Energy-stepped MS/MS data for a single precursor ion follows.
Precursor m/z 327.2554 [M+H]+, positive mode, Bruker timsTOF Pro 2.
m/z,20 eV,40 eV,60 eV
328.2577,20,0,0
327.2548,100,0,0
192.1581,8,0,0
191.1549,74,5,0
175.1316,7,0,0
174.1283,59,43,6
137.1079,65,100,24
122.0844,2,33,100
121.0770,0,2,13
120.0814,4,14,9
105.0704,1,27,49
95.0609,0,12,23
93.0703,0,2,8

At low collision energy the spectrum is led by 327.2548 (C20H31N4+); at high energy, 122.0844 (C7H10N2+) takes over.
1. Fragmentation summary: 191.1549 C12H19N2+, 174.1283 C12H16N+, 137.1079 C8H13N2+, 122.0844 C7H10N2+, 121.0770 C7H9N2+, 120.0814 C8H10N+, 105.0704 C8H9+, 95.0609 C5H7N2+
2. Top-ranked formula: C20H30N4
3. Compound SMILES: CC(C)(C)c1n[nH]cc1CNCc1ccccc1CN1CCCC1
